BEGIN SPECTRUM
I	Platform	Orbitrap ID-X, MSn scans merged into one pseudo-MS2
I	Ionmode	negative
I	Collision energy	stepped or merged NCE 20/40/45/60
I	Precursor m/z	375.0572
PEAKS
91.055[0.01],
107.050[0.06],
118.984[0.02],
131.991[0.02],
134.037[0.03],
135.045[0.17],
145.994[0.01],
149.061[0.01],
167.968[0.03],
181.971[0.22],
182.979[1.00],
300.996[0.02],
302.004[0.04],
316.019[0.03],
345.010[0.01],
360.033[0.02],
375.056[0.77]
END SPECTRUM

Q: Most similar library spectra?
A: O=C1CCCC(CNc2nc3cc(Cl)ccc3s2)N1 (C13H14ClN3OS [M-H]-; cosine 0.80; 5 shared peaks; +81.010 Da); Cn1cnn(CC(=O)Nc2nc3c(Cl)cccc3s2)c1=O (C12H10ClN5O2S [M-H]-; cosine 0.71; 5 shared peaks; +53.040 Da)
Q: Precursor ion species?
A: [M-H]-
Q: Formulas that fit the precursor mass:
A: C17H19Cl2FO4 (+0.1 ppm), C18H17ClN2O3S (-1.0 ppm), C12H18ClN6O2PS (+1.8 ppm), C14H18FN2O5PS (-3.5 ppm); 89 CHNOPSFCl formulas within 5 ppm
Q: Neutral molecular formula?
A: C18H17ClN2O3S
Q: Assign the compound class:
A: Methoxybenzenes
Q: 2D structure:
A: COc1ccc(CCC(=O)Nc2nc3ccc(Cl)cc3s2)cc1OC
